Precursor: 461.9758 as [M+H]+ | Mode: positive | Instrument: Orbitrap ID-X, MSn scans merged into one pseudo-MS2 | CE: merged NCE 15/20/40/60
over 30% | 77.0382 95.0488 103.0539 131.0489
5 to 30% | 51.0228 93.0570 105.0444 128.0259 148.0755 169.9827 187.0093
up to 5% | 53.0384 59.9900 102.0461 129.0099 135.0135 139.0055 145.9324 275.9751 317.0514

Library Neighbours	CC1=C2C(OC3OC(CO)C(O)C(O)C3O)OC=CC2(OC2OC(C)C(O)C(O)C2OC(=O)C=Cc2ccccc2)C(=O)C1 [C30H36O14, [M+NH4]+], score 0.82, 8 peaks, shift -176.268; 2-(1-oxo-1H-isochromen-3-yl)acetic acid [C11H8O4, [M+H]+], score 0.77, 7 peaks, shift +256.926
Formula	C18H15Cl4N3OS
Fragments	131.0489 C9H7O+; 103.0539 C8H7+; 77.0382 C6H5+
Class	Phenylpropanoids and polyketides > Cinnamic acids and derivatives > Cinnamic acid amides
Smiles	O=C(C=Cc1ccccc1)NC(NC(=S)Nc1ccc(Cl)cc1)C(Cl)(Cl)Cl
